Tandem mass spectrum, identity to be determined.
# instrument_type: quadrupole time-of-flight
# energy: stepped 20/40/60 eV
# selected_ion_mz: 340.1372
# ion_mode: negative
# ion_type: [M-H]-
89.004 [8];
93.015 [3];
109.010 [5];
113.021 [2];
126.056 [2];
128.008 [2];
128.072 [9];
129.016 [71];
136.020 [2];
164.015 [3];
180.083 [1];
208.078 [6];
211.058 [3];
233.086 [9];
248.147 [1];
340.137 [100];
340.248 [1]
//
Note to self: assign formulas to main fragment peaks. 233.086 C13H12FNO2-, 129.016 C6H3F2O-, 128.072 C6H10NO2-. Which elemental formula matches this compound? C17H21F2NO4. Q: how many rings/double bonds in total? 7. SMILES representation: CC(C)C(Oc1ccc(F)cc1F)C(=O)N1CCC(C(=O)O)CC1.
